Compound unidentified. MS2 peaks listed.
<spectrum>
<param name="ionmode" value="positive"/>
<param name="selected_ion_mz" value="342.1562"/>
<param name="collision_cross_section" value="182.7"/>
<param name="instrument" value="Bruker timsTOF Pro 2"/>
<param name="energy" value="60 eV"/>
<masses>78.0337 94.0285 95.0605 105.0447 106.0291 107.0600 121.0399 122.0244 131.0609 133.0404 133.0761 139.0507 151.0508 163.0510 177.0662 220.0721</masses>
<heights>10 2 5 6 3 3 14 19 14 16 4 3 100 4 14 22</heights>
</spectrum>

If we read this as [M+H]+, the neutral should be 342.1562 - 1.0073 = 341.1489 Da.
Entry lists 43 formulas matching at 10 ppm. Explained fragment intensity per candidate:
C17H19N5O3 +0.4 ppm, 100%
C12H20ClN9O +2.9 ppm, 100%
C14H20FN5O4 -3.0 ppm, 100%
Fragment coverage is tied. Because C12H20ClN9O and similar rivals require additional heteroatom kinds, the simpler C17H19N5O3 is chosen (+0.4 ppm; RDBE 11).
What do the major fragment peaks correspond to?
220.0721 C10H10N3O3+, loss of C7H10N2
151.0508 C7H7N2O2+, loss of C10H13N3O
133.0404 C7H5N2O+, loss of C10H15N3O2
122.0244 C6H4NO2+, loss of C11H16N4O
121.0399 C6H5N2O+, loss of C11H15N3O2
Bond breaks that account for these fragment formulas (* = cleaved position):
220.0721 *OC(=O)c1ccc(N2CC(NC(*)=O)C2)nc1
122.0244 *OC(=O)c1ccc(*)nc1
121.0399 *C(=O)Nc1cccnc1
Record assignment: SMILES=CCOC(=O)c1ccc(N2CC(NC(=O)Nc3cccnc3)C2)nc1; formula=C17H19N5O3
